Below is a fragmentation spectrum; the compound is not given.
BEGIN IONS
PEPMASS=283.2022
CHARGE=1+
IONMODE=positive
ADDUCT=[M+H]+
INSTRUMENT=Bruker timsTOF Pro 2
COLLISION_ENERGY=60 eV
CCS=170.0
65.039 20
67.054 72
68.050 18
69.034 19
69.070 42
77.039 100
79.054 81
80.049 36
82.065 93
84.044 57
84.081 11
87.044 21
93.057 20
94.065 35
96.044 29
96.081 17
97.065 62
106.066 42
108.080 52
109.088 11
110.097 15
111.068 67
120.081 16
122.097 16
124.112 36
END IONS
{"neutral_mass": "282.1943", "precursor_ion": "C15H27N2O3+", "fragments": "111.068 C6H9NO+; 82.065 C5H8N+; 79.054 C6H7+; 77.039 C6H5+; 67.054 C5H7+", "formula": "C15H26N2O3", "rdbe": "4", "groups": "urea; morpholine", "smiles": "CC1CN(C(=O)NC(C)C2CC2)CC2(CCOCC2)O1", "name": "N-[(1R)-1-cyclopropylethyl]-2-methyl-1,9-dioxa-4-azaspiro[5.5]undecane-4-carboxamide"}
